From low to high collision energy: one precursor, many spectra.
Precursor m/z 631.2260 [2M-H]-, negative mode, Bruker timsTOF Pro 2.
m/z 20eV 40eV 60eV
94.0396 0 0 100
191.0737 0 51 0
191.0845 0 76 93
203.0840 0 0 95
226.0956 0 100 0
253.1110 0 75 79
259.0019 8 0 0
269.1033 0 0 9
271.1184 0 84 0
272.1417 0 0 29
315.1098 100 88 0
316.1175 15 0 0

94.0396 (C4H4N3-) becomes the base peak at high energy, while 315.1098 (C15H15N4O4-) holds that role at low energy.
1. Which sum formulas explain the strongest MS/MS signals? 315.1098 C15H15N4O4-, 253.1110 C14H13N4O-, 191.0845 C10H11N2O2-, 94.0396 C4H4N3-
2. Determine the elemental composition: C15H16N4O4
3. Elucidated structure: O=C(O)Cn1ccc(NC(=O)c2cc3c([nH]c2=O)CCCC3)n1
